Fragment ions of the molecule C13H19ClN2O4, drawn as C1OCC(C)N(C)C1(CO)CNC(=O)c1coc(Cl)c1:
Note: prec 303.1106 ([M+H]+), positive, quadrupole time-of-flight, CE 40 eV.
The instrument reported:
tall, over 30%: m/z 72.082 [C4H10N+] 128.974 [C5H2ClO2+] 140.108 [C8H14NO+]
medium, 5 to 30%: m/z 82.066 [C5H8N+] 84.082 [C5H10N+] 86.097 [C5H12N+] 100.077 [C5H10NO+] 102.092 [C5H12NO+]
short, up to 5%: m/z 70.066 [C4H8N+] 71.073 [C4H9N+] 81.071 [C6H9+] 112.112 [C7H14N+] 127.991 [C5H3ClNO+] 128.107 [C7H14NO+] 144.102 [C7H14NO2+] 158.118 [C8H16NO2+]
